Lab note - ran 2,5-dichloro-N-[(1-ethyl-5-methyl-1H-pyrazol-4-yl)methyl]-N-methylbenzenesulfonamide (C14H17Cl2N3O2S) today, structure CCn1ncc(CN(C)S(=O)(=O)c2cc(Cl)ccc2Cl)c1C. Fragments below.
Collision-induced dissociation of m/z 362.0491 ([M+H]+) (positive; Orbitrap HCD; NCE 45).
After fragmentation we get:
|| Mass || int || annotation ||
|| 208.9229 || 100 || C6H3Cl2O2S+ ||
|| 124.0996 || 83 || C7H12N2+ ||
|| 123.0918 || 79 || C7H11N2+ ||
|| 109.0761 || 54 || C6H9N2+ ||
|| 172.9671 || 38 ||  ||
|| 251.9650 || 27 || C8H8Cl2NO2S+ ||
|| 105.0336 || 17 ||  ||
|| 241.1087 || 15 ||  ||
